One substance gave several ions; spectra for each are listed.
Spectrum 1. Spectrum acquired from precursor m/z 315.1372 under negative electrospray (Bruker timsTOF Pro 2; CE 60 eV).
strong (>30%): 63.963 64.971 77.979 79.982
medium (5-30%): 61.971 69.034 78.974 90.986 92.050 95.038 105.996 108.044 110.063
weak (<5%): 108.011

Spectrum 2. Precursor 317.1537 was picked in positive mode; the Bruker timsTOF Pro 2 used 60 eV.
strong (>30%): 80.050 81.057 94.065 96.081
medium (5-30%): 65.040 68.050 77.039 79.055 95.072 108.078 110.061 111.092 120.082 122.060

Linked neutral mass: 316.1445 from 315.1372 as [M-H]-; 316.1464 from 317.1537 as [M+H]+
Which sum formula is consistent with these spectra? C14H24N2O4S. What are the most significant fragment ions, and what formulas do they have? from the [M-H]- precursor, 79.982 H2NO2S-, 78.974 HNO2S-, 77.979 CH2O2S-, 64.971 HO2S-, 63.963 O2S-. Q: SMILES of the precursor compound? Cc1noc(C)c1CC(C)NS(=O)(=O)CCOCC1CC1.
